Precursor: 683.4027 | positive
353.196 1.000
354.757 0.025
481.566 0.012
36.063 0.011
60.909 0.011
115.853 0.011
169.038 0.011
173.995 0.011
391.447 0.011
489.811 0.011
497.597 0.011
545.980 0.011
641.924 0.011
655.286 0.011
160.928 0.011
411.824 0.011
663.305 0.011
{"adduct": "[2M+Na]+", "neutral_mass": "330.2056", "formula": "C18H26N4O2", "rdbe": "8", "groups": "lactam, secondary amine, furan, pyrazole", "smiles": "C(CC(C)NC1CC(=O)N(C)C1c1cnn(C)c1C)c1ccco1", "instrument": "Bruker timsTOF Pro 2", "collision_energy": "stepped 20/40/60 eV", "ccs": "275.2"}
